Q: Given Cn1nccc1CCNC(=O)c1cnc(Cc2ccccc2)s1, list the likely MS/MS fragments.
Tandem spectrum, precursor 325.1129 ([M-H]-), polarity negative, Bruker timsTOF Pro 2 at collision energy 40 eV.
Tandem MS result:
major [above 30% of base peak] at m/z 116.050	174.039 [C10H8NS-].
moderate [5-30%] at m/z 140.050.
minor [below 5%] at m/z 142.067.
